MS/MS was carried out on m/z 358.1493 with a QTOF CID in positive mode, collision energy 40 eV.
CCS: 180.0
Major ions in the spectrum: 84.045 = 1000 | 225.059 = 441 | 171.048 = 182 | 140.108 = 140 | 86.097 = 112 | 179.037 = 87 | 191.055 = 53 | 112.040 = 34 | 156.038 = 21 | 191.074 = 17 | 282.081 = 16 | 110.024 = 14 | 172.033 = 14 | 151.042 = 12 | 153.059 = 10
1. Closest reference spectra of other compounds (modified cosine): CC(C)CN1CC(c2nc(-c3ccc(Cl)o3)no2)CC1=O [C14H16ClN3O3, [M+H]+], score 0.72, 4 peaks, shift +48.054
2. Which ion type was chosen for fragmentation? [M+H]+
3. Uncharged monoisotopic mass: 357.1413
4. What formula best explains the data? C15H18F3N5O2
5. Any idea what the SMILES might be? O=C1CC(c2nc(-c3cn(C)nc3C(F)(F)F)no2)CN1CC(C)C
